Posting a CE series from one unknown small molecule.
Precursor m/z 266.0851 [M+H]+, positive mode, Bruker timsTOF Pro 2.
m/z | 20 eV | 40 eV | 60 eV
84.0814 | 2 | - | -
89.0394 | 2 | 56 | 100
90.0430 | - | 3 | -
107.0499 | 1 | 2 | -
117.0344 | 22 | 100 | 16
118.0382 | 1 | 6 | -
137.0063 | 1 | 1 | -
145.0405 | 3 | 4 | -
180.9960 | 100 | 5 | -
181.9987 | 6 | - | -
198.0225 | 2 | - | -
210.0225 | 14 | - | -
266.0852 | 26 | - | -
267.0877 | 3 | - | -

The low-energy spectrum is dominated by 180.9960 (C8H5O3S+), the high-energy spectrum by 89.0394 (C7H5+).
- Peak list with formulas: 210.0225 C9H8NO3S+; 180.9960 C8H5O3S+; 117.0344 C8H5O+; 89.0394 C7H5+
- Formula: C13H15NO3S
- SMILES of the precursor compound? CCC1CN(S(=O)(=O)c2cccc3ccoc23)C1
